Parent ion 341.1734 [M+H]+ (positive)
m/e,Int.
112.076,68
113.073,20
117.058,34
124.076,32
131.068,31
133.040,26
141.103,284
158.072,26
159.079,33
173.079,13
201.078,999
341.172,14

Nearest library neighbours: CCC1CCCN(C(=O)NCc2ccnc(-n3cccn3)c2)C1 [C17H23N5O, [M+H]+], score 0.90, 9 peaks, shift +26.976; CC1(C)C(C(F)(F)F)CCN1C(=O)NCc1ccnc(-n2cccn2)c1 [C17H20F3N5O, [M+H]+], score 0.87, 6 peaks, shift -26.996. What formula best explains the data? C17H20N6O2. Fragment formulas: 201.078 C10H9N4O+, 141.103 C7H13N2O+, 112.076 C6H10NO+. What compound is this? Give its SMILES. O=C1CC2(CCN(C(=O)NCc3ccnc(-n4cccn4)c3)C2)CN1. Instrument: Bruker timsTOF Pro 2. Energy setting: 40 eV. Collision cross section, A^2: 173.8.
